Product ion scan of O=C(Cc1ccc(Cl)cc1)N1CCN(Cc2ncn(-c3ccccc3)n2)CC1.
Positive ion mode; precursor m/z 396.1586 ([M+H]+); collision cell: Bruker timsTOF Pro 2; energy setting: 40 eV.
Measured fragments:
data = [(99.093,62,"C5H11N2+"),(103.055,22,"C8H7+"),(125.016,22,"C7H6Cl+"),(131.061,9),(158.072,59,"C9H8N3+"),(196.053,22,"C10H11ClNO+"),(201.114,19,"C11H13N4+"),(222.069,22,"C12H13ClNO+"),(242.141,4),(244.156,100,"C13H18N5+"),(251.096,24,"C13H16ClN2O+"),(353.118,5,"C19H18ClN4O+")]
Ion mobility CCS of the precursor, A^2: 199.3
